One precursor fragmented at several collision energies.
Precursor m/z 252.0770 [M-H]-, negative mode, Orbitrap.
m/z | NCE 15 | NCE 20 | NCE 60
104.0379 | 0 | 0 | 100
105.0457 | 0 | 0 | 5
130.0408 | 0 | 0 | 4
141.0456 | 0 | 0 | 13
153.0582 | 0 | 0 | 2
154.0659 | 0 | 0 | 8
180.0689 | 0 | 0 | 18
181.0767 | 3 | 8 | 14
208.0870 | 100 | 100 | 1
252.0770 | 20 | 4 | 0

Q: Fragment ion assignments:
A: 208.0870 C13H10N3-, 141.0456 C9H5N2-
Q: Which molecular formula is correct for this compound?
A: C14H11N3O2
Q: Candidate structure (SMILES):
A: O=C(O)c1c[nH]cc1-c1cnn(-c2ccccc2)c1
